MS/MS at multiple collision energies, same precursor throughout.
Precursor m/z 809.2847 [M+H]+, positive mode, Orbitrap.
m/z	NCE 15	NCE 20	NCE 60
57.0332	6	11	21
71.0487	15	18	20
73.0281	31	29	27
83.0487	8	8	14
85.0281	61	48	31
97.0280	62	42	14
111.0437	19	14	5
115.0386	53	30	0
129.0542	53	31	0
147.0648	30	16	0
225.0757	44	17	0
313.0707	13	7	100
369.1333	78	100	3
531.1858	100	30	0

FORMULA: C38H48O19
CLASS: Phenylpropanoids and polyketides > Flavonoids > Flavonoid glycosides
NP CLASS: Shikimates and Phenylpropanoids; Flavonoids
SMILES: COc1ccc(-c2oc3c(CC=C(C)C)c(OC4OC(CO)C(O)C(O)C4O)cc(O)c3c(=O)c2OC2OC(C)C(O)C(O)C2OC2OCC(O)C(O)C2O)cc1
NAME: Epimedin B
